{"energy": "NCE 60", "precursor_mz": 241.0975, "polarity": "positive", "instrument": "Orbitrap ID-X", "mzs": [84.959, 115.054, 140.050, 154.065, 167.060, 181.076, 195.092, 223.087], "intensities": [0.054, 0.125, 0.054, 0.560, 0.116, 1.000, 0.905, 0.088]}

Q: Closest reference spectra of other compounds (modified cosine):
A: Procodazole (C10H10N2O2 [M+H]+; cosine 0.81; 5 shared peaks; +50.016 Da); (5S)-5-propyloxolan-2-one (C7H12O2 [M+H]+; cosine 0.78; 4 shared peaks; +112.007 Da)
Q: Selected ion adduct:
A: [M+H]+
Q: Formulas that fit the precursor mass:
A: C6H14ClFN6O (+0.2 ppm), C14H12N2O2 (+1.4 ppm), C6H16N4O4S (+4.2 ppm); 8 CHNOPSFCl formulas within 5 ppm
Q: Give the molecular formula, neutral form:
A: C14H12N2O2
Q: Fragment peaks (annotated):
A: 223.087 C14H11N2O+; 195.092 C13H11N2+; 181.076 C12H9N2+; 167.060 C11H7N2+
Q: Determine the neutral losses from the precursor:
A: H2O (water) to 223.087; CH2O2 (formic acid (or H2O + CO)) to 195.092; C2H4O2 (acetic acid) to 181.076
Q: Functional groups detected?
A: carboxylic acid, benzene ring, pyridine, indole
Q: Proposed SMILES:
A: c1ccc2[nH]c3c(CCC(=O)O)nccc3c2c1
Q: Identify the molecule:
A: 3-(9H-pyrido(3,4-b)indol-1-yl)propanoic acid
Q: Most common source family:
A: Simaroubaceae
